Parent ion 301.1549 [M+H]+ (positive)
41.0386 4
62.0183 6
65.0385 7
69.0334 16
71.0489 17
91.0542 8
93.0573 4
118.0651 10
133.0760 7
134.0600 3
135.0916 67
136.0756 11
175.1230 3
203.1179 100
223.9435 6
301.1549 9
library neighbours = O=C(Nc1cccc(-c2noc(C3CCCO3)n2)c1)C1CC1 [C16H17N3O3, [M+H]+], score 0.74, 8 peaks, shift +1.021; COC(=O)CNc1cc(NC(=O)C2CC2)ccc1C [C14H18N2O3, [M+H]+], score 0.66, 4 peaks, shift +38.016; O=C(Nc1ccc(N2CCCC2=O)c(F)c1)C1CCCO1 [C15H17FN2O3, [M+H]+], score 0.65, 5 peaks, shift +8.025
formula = C17H20N2O3
fragments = 203.1179 C12H15N2O+; 135.0916 C8H11N2+; 133.0760 C8H9N2+; 118.0651 C8H8N+; 91.0542 C7H7+; 71.0489 C4H7O+; 69.0334 C4H5O+; 65.0385 C5H5+
smiles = C1CC1C(=O)Nc1ccc2c(c1)N(C(=O)C1CCCO1)CC2
instrument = Orbitrap ID-X, MSn scans merged into one pseudo-MS2
collision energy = merged NCE 15/20/30/40/60
